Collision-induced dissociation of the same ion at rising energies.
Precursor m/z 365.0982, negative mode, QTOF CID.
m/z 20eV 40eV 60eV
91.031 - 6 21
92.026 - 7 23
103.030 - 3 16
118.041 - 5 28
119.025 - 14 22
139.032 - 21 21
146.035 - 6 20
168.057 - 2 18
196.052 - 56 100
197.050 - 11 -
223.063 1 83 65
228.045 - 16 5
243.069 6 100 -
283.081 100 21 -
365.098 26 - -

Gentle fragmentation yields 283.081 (C12H10F3N4O-) as the main ion, while stronger fragmentation makes 196.052 (C11H6N3O-) the main ion.
- Name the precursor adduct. [M-H]-
- Key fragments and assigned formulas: 283.081 C12H10F3N4O-; 243.069 C12H8FN4O-; 196.052 C11H6N3O-; 168.057 C10H6N3-; 146.035 C7H4N3O-; 119.025 C6H3N2O-; 118.041 C6H4N3-; 92.026 C4H2N3-
- Molecular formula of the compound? C15H13F3N6O2
- Predicted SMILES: FC(F)(F)C1(c2nc(-c3ccccn3)no2)CCN(Cc2cnon2)C1
